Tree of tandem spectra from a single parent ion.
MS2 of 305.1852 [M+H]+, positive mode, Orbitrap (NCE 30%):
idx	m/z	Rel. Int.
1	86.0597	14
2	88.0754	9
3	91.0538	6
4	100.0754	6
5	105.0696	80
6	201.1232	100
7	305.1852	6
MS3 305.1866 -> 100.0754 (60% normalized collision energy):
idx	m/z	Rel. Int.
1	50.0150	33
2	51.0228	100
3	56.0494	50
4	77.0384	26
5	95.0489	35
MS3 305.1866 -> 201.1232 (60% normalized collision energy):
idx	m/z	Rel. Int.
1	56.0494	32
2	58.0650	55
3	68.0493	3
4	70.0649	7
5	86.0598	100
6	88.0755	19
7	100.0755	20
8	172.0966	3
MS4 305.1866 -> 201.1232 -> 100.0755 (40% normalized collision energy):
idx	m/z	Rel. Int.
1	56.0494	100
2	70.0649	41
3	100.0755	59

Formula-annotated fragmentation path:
C17H25N2O3+ -(C12H15NO2)-> C5H10NO+
C17H25N2O3+ -(C8H8)-> C9H17N2O3+ -(C4H7NO2)-> C5H10NO+
Q: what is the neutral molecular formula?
C17H24N2O3
Canonical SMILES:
CC(c1ccccc1)N1CCOC(C(=O)N2CCOCC2)C1
